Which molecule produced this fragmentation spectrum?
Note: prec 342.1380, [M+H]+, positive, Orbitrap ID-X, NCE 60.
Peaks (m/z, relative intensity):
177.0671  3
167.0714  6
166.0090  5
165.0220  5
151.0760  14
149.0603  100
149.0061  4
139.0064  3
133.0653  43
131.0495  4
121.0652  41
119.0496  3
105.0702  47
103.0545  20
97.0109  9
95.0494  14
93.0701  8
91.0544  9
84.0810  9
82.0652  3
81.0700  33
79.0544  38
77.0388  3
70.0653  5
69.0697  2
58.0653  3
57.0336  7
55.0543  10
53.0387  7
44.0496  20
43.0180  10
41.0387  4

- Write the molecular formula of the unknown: C16H23NO5S
- Structure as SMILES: Cc1cc(C(=O)O)cc(S(=O)(=O)N(C)CC2CCCOC2)c1C
